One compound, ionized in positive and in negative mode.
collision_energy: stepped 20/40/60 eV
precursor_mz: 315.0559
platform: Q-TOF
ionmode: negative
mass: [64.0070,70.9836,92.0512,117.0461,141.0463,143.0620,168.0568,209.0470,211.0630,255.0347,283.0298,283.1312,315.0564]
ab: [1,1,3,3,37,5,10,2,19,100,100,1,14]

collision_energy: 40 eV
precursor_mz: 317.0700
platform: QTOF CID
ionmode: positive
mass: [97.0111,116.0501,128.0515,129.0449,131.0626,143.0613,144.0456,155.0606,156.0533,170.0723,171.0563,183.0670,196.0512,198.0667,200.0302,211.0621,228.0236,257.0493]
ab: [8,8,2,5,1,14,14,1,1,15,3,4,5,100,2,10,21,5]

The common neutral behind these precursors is 316.0632 from 315.0559 as [M-H]-; 316.0627 from 317.0700 as [M+H]+.
1. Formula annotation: C14H12N4O3S
2. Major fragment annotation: from the [M-H]- precursor, 283.0298 C13H7N4O2S-, 255.0347 C12H7N4OS-, 211.0630 C11H7N4O-
3. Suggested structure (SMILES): COC(=O)CSc1nc2c(cnn2-c2ccccc2)c(=O)[nH]1
